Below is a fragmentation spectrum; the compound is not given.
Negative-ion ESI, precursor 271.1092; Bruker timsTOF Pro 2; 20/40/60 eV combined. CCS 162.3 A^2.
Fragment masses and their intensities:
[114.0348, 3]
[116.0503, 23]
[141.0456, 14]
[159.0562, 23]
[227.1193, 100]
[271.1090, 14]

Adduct [M-H]- -> M = 271.1092 + 1.0073 = 272.1165 Da
Formula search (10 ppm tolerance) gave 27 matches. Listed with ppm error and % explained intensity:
C7H18ClFN6O2 +0.4 ppm, 90%
C15H16N2O3 +1.4 ppm, 100%
C9H17N6O2P +5.2 ppm, 91%
C8H13FN8O2 +7.1 ppm, 100%
Tied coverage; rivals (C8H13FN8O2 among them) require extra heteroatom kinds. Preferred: C15H16N2O3, +1.4 ppm, RDBE 9.
Sub-formulas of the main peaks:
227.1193 C14H15N2O-, loss of carbon dioxide (CO2)
159.0562 C9H7N2O-, loss of C6H8O2
141.0456 C9H5N2-, loss of C6H10O3
116.0503 C8H6N-, loss of C7H9NO3
114.0348 C8H4N-, loss of C7H11NO3
Interpreted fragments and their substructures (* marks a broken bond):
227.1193 *CC1CCCN1C(=O)c1cccc2cc[nH]c12
159.0562 *N(*)C(=O)c1cccc2cc[nH]c12
116.0503 *c1cccc2cc[nH]c12
114.0348 *c1cccc2cc[nH]c12
It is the C15H16N2O3 compound drawn as O=C(O)CC1CCCN1C(=O)c1cccc2cc[nH]c12.
